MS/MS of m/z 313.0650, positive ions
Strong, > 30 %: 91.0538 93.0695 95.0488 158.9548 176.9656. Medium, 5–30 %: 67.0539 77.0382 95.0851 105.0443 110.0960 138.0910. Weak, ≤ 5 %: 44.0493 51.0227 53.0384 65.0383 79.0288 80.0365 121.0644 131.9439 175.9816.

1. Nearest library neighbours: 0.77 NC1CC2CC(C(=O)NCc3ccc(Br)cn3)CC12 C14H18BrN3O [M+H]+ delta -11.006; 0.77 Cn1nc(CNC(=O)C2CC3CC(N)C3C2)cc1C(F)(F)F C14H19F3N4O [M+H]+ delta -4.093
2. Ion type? [M+H]+
3. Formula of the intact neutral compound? C12H17BrN4O
4. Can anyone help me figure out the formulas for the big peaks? 158.9548 C4H4BrN2+, 93.0695 C7H9+, 91.0538 C7H7+
5. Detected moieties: amide; primary amine; pyrazole; aryl bromide
6. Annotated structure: NC1CC2CC(C(=O)NCc3[nH]ncc3Br)CC12
7. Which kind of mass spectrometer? Orbitrap ID-X
8. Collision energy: 60% (normalized)
